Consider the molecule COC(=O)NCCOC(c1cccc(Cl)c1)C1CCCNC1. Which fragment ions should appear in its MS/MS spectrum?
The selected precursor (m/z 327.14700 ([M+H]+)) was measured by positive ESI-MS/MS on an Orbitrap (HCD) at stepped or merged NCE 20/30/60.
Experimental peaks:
          mz      int (%)          ion
    44.04931           82       C2H6N+
    82.06482            3       C5H8N+
    83.07253            6       C5H9N+
   125.01487            6      C7H6Cl+
   208.08882          100   C12H15ClN+
   327.14682           61 C16H24ClN2O3+
